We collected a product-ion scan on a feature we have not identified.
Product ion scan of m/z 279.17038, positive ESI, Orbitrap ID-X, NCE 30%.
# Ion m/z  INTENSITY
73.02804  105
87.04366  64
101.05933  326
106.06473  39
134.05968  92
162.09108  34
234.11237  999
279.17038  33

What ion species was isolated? [M+H]+
MolecularFormula: C15H22N2O3
Molecular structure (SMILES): CCNCc1ccccc1NC(=O)C1OCCOC1C
Which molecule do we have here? rac-(2R,3R)-N-{2-[(ethylamino)methyl]phenyl}-3-methyl-1,4-dioxane-2-carboxamide
